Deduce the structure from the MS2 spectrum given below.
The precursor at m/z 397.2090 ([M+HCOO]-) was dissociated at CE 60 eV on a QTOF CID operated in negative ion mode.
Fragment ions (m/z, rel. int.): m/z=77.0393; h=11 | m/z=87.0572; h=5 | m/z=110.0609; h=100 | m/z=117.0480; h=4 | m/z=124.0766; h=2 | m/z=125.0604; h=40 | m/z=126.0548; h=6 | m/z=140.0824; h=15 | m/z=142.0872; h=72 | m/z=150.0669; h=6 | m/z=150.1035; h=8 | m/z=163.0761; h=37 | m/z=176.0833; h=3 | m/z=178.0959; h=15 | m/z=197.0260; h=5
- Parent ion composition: C18H29N4O6-
- Which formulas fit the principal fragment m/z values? 142.0872 C7H12NO2-, 125.0604 C7H9O2-, 110.0609 C6H8NO-
- Identify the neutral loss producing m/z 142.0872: C11H17N3O4
- Molecular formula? C17H28N4O4
- double_bond_equivalents: 6
- Report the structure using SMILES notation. COCC1(CC(=O)NCC2CC(c3nn(C)c(=O)n3C)CC2O)CC1
